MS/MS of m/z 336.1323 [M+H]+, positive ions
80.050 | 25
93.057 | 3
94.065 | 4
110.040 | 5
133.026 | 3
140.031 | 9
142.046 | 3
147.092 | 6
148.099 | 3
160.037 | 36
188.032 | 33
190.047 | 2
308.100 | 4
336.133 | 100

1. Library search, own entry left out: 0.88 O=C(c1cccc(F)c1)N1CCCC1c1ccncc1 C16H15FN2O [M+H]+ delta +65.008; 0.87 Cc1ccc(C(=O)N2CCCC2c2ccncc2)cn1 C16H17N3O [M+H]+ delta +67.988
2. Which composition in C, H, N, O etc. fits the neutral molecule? C17H16F3N3O
3. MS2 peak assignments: 188.032 C8H5F3NO+, 160.037 C7H5F3N+, 80.050 C5H6N+
4. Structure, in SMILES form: Cc1nc(C(F)(F)F)ccc1C(=O)N1CCCC1c1ccncc1
5. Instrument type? Bruker timsTOF Pro 2
6. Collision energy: stepped 20/40/60 eV
7. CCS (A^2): 183.5
